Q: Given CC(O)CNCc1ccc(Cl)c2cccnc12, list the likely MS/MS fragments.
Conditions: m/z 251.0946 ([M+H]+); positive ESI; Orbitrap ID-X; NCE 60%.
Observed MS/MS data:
176.026   100, 141.057   90, 194.037   5, 140.049   3
